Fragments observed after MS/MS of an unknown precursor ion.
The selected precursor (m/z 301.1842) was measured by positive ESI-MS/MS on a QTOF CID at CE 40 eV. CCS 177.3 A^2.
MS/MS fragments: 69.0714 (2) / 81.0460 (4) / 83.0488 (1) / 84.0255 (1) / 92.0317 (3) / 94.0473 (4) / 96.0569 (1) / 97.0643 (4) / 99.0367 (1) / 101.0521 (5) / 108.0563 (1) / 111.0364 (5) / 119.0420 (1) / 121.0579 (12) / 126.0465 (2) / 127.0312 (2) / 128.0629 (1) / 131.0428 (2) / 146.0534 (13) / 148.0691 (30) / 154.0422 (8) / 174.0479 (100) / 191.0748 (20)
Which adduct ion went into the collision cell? [M+H]+. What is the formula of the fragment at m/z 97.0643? C6H9O+. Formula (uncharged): C14H22F2N4O. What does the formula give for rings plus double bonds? 5. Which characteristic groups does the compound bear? urea; pyrazole. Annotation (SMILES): CC1(C)CCC(NC(=O)Nc2cnn(CC(F)F)c2)CC1. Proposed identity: 3-[1-(2,2-difluoroethyl)-1H-pyrazol-4-yl]-1-(4,4-dimethylcyclohexyl)urea.
